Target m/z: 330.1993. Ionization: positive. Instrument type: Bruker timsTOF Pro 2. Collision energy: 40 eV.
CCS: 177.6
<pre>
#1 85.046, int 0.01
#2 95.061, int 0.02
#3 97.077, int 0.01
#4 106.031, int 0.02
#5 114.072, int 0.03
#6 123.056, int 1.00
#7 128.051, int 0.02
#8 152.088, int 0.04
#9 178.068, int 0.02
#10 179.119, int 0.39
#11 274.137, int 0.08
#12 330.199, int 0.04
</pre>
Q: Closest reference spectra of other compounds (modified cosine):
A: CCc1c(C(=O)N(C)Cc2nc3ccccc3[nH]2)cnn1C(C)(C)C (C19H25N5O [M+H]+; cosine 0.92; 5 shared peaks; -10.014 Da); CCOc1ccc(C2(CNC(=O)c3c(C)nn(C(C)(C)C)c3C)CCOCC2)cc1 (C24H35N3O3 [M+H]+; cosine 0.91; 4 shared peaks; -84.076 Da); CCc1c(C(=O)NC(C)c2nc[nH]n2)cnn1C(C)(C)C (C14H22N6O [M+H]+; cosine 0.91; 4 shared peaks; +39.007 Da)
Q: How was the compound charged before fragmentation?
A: [M+H]+
Q: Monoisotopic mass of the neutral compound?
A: 329.1915
Q: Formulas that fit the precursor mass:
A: C16H25F2N3O2 (+1.6 ppm), C13H26F3N3O3 (-1.8 ppm), C14H30F2NO3P (-3.4 ppm), C16H28FN3OS (-5.1 ppm); 25 CHNOPSFCl formulas within 10 ppm
Q: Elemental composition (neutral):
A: C16H25F2N3O2
Q: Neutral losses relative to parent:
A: C4H8 (butene) to 274.137
Q: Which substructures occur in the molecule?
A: amide, alcohol, piperidine, pyrazole
Q: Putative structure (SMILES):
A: CCc1c(C(=O)N2CCC(F)(F)C(CO)C2)cnn1CC(C)C
